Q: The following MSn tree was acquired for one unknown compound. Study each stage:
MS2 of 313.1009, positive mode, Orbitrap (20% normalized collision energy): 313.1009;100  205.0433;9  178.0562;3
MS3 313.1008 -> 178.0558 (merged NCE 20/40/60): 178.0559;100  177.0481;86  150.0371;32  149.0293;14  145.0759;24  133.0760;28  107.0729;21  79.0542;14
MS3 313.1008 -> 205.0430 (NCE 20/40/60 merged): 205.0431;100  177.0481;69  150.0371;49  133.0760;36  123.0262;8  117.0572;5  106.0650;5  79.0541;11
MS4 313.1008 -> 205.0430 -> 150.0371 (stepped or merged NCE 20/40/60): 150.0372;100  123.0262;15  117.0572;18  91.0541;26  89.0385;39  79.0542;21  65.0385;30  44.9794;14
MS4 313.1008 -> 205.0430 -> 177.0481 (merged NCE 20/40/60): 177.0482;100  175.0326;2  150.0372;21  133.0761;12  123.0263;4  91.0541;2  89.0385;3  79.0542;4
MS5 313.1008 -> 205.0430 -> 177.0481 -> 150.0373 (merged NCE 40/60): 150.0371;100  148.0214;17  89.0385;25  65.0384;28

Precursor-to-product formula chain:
C17H17N2O2S+ -(C8H7O2)-> C9H10N2S+
C17H17N2O2S+ -(C7H8O)-> C10H9N2OS+ -(C2HNO)-> C8H8NS+
C17H17N2O2S+ -(C7H8O)-> C10H9N2OS+ -(CO)-> C9H9N2S+ -(CHN)-> C8H8NS+
Q: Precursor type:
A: [M+H]+
Q: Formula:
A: C17H16N2O2S
Q: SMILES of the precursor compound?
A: Cc1cc(C)c2c(N)c(C(=O)OCc3ccccc3)sc2n1
